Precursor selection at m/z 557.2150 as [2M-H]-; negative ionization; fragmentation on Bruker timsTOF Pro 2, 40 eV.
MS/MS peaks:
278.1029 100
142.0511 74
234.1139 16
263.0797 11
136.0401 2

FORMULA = C14H17NO5
SMILES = COc1cccc(CNC(=O)C2CC2C(=O)O)c1OC
